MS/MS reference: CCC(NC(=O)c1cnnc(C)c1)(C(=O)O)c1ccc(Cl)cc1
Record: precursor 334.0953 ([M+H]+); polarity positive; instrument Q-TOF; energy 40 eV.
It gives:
ProductMz RA Annotation
93.0450 6 C5H5N2+
95.0607 11 C5H7N2+
96.0812 4
121.0402 18 C6H5N2O+
123.0557 7 C6H7N2O+
123.0919 10
138.0105 4 C7H5ClN+
138.0664 100 C6H8N3O+
168.0576 4 C9H11ClN+
206.0368 8 C11H9ClNO+
259.0507 9
288.0901 7 C15H15ClN3O+
Collision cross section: 182.9
